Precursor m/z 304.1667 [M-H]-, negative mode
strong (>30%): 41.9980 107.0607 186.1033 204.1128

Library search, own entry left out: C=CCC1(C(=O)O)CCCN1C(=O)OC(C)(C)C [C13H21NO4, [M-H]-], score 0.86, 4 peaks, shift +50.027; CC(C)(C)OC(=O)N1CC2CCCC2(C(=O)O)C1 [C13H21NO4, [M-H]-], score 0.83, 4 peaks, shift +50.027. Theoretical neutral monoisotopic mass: 305.1739. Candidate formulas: C16H23N3O3 (+0.1 ppm), C14H25F2N3S (+0.8 ppm), C11H24ClN7O (+2.9 ppm), C13H24FN3O4 (-3.6 ppm), C11H23F4N3O2 (+4.4 ppm); 7 CHNOPSFCl formulas within 5 ppm. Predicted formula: C16H23N3O3. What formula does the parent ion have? C16H22N3O3-. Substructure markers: 41.9980 = cyanate. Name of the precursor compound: tert-butyl 3-[(2-aminophenyl)carbamoyl]pyrrolidine-1-carboxylate. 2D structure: CC(C)(C)OC(=O)N1CCC(C(=O)Nc2ccccc2N)C1. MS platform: Orbitrap ID-X. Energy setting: NCE 45.
